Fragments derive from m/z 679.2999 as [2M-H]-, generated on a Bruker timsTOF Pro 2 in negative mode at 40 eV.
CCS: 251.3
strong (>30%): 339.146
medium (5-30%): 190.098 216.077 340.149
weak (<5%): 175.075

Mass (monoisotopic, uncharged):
340.1535
Which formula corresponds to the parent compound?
C18H20N4O3
Deduce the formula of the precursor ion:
C36H39N8O6-
Peak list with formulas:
339.146 C18H19N4O3-; 216.077 C11H10N3O2-; 190.098 C10H12N3O-
Can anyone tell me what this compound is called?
N-(3-methoxyphenyl)-2-{1,4,6-trimethyl-3-oxo-1H,2H,3H-pyrazolo[3,4-b]pyridin-5-yl}acetamide
Any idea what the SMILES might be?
COc1cccc(NC(=O)Cc2c(C)nc3c(c2C)c(=O)[nH]n3C)c1
